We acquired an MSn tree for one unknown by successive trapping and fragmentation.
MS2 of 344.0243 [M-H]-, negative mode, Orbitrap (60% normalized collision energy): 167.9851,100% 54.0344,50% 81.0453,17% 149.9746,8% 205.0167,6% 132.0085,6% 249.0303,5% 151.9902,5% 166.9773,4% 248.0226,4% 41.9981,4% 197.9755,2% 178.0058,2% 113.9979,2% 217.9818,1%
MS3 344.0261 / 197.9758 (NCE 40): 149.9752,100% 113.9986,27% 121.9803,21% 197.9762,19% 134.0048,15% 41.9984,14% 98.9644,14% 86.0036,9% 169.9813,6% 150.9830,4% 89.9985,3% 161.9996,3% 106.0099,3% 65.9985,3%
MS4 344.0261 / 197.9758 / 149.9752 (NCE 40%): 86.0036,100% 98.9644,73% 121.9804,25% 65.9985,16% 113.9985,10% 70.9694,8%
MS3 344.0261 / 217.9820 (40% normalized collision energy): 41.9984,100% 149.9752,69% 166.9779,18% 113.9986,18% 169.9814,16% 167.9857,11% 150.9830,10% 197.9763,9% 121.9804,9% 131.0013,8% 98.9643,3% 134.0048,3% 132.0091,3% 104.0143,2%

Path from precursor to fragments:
C13H9ClF2N3O4-, minus C5H7FN2O2 gives C8H2ClFNO2-, minus CHFO gives C7HClNO-
FORMULA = C13H10ClF2N3O4
SMILES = Cn1ncc(C(=O)O)c1C(=O)Nc1ccc(OC(F)F)c(Cl)c1
